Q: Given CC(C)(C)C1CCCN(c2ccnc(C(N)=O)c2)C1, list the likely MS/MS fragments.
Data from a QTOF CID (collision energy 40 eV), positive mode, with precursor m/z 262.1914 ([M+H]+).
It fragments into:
low abundance, 0-5% | 235.182 / 191.155 [C12H19N2+] / 147.092 [C9H11N2+] / 262.193 [C15H24N3O+]
less abundant, 5-30% | 161.108 [C10H13N2+] / 133.076 [C8H9N2+]
abundant, 30-100% | 217.170 [C14H21N2+]
